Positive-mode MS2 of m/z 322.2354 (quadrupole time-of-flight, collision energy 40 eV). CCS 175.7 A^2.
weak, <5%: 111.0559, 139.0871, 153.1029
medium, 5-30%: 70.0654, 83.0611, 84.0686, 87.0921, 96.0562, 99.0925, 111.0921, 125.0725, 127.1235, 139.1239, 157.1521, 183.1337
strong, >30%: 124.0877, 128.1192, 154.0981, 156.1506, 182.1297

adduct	[M+H]+
formula	C15H27N7O
smiles	Cc1nn(CC)nc1CNC(=O)N1CCC(N2CCNCC2)C1
